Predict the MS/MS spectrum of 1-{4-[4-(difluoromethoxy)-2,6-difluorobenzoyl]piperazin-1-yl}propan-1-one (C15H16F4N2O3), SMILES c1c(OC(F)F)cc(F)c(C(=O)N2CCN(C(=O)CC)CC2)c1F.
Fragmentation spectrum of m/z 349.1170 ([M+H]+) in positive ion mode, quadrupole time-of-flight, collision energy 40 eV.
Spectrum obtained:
| m/z | rel. int. | ion |
|---|---|---|
| 157.0101 | 33 | C7H3F2O2+ |
| 207.0071 | 100 |  |
| 250.0490 | 14 | C10H8F4NO2+ |
| 276.0648 | 4 | C12H10F4NO2+ |
| 293.0919 | 6 | C12H13F4N2O2+ |
CCS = 179.5
